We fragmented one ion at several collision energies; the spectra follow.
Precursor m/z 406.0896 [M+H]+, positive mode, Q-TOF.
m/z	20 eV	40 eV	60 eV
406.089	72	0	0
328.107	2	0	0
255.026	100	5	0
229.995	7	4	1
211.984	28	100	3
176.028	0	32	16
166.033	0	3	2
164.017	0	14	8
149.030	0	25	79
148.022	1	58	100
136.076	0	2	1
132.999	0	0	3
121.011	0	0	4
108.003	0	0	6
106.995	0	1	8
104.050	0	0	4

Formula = C18H19N3O4S2
Smiles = COc1cccc(NC(=O)CN(C)S(=O)(=O)c2ccc3nc(C)sc3c2)c1
